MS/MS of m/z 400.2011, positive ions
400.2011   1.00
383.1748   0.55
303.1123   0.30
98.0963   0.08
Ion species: [M+H]+
Candidate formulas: C20H26ClN7 (0.0 ppm), C22H29ClF3N (-0.6 ppm), C18H35Cl2NO4 (-1.2 ppm), C13H22F5N9 (+5.0 ppm); 41 CHNOPSFCl formulas within 5 ppm
What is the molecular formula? C20H26ClN7
List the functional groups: primary amine, aniline nitrogen, benzene ring, imidazole, pyrimidine, aryl chloride
Proposed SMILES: CC(C)n1cnc2c(Nc3cccc(Cl)c3)nc(NC3CCCCC3N)nc21
Instrument: Orbitrap ID-X
Collision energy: NCE 20
